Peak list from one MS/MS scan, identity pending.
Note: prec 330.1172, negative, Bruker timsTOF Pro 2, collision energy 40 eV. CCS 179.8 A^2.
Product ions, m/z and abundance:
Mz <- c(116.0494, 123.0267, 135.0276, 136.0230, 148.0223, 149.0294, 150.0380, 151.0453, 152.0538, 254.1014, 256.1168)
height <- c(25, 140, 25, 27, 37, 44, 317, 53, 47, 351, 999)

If [M-H]- is correct, the neutral compound is 330.1172 + 1.0073 = 331.1245 Da.
Accurate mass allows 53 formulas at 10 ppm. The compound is C18H21NO3S (+0.8 ppm, 9 rings plus double bonds).
Given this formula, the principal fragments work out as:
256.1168 C16H18NS-, loss of C2H2O3
254.1014 C16H16NS-, loss of C2H4O3
152.0538 C8H10NS-, loss of C10H10O3
150.0380 C8H8NS-, loss of C10H12O3
148.0223 C8H6NS-, loss of C10H14O3
123.0267 C7H7S-, loss of C11H13NO3
The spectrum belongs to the C18H21NO3S compound Cc1ccccc1C(C(=O)O)N1CC(CO)C(c2ccsc2)C1.
